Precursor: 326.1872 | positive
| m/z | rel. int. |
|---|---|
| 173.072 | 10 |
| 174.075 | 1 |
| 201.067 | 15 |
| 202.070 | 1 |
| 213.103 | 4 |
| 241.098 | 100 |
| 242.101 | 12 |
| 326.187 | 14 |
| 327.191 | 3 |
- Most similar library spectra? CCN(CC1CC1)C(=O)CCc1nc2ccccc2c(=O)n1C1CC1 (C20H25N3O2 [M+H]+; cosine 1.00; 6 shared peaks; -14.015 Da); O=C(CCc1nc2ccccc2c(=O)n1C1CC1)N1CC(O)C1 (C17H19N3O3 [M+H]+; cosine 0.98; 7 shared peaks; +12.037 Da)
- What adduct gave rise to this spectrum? [M+H]+
- Molecular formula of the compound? C19H23N3O2
- Which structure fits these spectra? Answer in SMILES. CC1(C)CCN1C(=O)CCc1nc2ccccc2c(=O)n1C1CC1
- Instrument: Bruker timsTOF Pro 2
- Collision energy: 20/40/60 eV combined
- CCS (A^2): 181.7
